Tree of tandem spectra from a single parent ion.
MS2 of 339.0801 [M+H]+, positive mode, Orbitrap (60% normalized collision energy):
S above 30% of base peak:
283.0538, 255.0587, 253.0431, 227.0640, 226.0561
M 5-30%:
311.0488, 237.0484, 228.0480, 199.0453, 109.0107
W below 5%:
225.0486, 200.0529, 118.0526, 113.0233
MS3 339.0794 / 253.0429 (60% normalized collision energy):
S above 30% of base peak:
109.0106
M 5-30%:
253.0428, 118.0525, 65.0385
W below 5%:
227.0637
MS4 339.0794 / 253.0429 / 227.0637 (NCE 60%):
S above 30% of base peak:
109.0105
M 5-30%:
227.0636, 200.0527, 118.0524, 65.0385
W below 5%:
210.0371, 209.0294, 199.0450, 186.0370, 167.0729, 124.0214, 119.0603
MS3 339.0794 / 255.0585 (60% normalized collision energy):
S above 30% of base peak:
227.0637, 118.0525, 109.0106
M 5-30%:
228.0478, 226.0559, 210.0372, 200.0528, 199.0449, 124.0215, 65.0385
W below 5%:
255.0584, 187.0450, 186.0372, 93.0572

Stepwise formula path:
C18H15N2O3S+, minus C4H6O2 gives C14H9N2OS+
C18H15N2O3S+, minus C4H4O2 gives C14H11N2OS+
{"formula": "C18H14N2O3S", "smiles": "O=C(Nc1ccc(-c2nc3ccccc3s2)cc1)C1=COCCO1"}
